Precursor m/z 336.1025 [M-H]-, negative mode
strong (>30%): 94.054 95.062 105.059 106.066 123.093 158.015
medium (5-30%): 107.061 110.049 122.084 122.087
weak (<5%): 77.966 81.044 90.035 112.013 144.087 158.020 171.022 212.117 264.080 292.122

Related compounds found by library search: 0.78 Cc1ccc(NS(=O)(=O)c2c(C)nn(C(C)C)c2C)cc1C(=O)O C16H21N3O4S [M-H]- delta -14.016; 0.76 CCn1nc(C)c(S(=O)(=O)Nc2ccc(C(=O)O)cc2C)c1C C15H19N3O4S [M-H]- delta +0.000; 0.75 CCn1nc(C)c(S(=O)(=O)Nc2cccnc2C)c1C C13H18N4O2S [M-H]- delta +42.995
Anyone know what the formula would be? C15H19N3O4S
Q: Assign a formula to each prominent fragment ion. 158.015 C5H6N2O2S-, 123.093 C7H11N2-, 107.061 C6H7N2-, 106.066 C7H8N-, 105.059 C7H7N-, 95.062 C5H7N2-, 94.054 C5H6N2-, 90.035 C6H4N-
Tentative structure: O=C(O)c1ccc(NS(=O)(=O)c2c(C)nn(CC)c2C)cc1C
Instrument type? Bruker timsTOF Pro 2
Collision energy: 60 eV
CCS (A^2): 178.5
